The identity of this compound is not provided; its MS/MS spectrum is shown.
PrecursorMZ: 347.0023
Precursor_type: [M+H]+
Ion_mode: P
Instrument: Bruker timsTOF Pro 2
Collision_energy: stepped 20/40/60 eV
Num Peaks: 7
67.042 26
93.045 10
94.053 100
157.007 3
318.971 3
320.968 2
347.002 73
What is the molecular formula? C13H12Cl2N2O3S. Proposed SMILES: CCOc1cc(Cl)c(S(=O)(=O)Nc2cccnc2)cc1Cl.
